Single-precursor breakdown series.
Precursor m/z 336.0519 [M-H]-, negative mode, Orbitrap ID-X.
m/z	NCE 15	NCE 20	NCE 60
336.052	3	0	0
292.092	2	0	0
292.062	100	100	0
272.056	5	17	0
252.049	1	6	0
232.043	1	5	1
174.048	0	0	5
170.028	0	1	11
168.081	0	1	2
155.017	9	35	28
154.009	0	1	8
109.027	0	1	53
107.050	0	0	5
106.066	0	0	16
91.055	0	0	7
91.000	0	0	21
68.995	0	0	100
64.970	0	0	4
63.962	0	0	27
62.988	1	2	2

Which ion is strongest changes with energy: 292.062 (C12H13F3NO2S-) at the low end, 68.995 (CF3-) at the high end.
FRAGMENTS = 292.062 C12H13F3NO2S-, 272.056 C12H12F2NO2S-, 170.028 C7H8NO2S-, 155.017 C7H7O2S-, 109.027 C4H4F3-, 91.000 C3HF2O-, 68.995 CF3-, 63.962 O2S-
FORMULA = C13H14F3NO4S
SMILES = Cc1cccc(S(=O)(=O)N2CCC(C(=O)O)(C(F)(F)F)C2)c1
